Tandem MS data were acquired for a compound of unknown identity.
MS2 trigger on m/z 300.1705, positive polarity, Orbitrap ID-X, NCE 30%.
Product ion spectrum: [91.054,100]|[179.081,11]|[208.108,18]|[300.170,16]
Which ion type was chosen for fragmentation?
[M+H]+
What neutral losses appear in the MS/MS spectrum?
C7H8 (toluene) to 208.108
Top-ranked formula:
C17H21N3O2
Which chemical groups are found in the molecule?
benzene ring; piperidine; pyrimidine
What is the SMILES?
Cn1c(=O)cc(N2CCCCC2)n(Cc2ccccc2)c1=O
